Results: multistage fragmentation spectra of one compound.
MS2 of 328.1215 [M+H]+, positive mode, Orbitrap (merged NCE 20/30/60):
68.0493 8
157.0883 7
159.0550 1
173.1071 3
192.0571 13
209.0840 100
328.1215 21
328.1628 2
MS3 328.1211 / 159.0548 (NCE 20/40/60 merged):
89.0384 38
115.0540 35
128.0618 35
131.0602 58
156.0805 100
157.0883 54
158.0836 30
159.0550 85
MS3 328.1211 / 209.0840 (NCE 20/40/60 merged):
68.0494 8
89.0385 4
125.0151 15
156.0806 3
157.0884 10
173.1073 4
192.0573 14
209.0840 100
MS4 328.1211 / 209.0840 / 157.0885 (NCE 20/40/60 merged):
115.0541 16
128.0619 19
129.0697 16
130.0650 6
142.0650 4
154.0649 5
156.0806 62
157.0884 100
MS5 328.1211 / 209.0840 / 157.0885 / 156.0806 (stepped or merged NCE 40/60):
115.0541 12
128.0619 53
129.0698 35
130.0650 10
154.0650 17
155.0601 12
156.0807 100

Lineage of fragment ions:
C18H19ClN3O+, minus C9H12ClN gives C9H7N2O+
C18H19ClN3O+, minus C7H5NO gives C11H14ClN2+, minus ClH3N gives C11H11N+, minus H gives C11H10N+
Proposed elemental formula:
C18H18ClN3O
Report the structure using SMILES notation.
Cc1ccc(N(C(=O)Nc2ccccc2)C2=NCCC2)cc1Cl
